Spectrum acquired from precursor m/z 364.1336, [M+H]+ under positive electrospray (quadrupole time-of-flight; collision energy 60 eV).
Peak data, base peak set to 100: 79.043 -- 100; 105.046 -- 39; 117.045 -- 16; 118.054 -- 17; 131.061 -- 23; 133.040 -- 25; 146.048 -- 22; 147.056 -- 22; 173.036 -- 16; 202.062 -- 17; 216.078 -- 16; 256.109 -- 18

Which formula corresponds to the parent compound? C17H21N3O4S. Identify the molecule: 2,2-diethyl-4-[2-(pyridin-3-yl)-1,3-oxazole-4-carbonyl]-1lambda6-thiomorpholine-1,1-dione. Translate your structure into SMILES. CCC1(CC)CN(C(=O)c2coc(-c3cccnc3)n2)CCS1(=O)=O.
